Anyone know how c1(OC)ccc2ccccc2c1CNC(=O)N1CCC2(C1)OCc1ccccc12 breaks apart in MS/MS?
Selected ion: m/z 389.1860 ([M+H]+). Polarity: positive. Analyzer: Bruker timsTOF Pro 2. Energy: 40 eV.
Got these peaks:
large [>30%] at m/z 131.0862 [C10H11+] 141.0704 [C11H9+] 171.0811 [C12H11O+] 174.0556 [C10H8NO2+] 202.0870 [C12H12NO2+].
medium [5-30%] at m/z 117.0703 [C9H9+] 131.0497 [C9H7O+] 143.0860 [C11H11+] 146.0604 [C9H8NO+] 159.0810 [C11H11O+] 160.0765 [C10H10NO+].
